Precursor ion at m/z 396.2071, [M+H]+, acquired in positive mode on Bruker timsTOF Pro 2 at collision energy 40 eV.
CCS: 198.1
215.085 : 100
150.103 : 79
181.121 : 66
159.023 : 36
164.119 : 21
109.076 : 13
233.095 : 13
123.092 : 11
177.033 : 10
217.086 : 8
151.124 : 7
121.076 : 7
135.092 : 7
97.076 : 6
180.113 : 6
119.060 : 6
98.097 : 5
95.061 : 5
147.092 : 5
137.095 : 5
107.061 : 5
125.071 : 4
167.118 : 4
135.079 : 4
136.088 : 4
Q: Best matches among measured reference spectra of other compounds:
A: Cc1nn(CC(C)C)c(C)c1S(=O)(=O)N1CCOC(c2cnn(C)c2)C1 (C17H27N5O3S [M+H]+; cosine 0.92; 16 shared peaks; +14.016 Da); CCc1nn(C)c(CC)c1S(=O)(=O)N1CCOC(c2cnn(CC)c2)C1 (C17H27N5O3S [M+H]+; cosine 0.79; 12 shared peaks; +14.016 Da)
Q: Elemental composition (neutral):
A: C18H29N5O3S
Q: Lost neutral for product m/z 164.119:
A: C9H16N2O3S
Q: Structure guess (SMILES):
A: CCn1cc(C2CN(S(=O)(=O)c3c(C)nn(CC(C)C)c3C)CCO2)cn1
Q: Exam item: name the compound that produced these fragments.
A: 4-{[3,5-dimethyl-1-(2-methylpropyl)-1H-pyrazol-4-yl]sulfonyl}-2-(1-ethyl-1H-pyrazol-4-yl)morpholine
